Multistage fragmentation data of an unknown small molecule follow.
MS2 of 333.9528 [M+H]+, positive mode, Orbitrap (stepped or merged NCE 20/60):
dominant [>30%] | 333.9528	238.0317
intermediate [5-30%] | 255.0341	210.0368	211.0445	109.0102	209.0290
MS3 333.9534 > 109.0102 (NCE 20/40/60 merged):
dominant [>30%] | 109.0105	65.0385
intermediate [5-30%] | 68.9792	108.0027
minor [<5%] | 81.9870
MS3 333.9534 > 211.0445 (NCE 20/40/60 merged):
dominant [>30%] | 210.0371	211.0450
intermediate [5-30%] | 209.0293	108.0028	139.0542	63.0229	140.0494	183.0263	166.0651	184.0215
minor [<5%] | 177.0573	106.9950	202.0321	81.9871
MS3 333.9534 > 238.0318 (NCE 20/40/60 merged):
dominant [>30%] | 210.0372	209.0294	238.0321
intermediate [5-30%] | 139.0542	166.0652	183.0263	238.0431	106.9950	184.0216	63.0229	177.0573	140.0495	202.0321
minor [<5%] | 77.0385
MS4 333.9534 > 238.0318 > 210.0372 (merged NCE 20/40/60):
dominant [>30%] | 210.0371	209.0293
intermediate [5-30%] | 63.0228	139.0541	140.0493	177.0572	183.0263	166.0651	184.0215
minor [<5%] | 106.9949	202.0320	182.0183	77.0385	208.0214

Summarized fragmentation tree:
C14H9BrNO2S+ -(CBrO2)-> C13H9NS+
C14H9BrNO2S+ -(BrHO)-> C14H8NOS+ -(CO)-> C13H8NS+
Formula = C14H8BrNO2S
Smiles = O=C(O)c1ccc2nc(-c3ccccc3Br)sc2c1
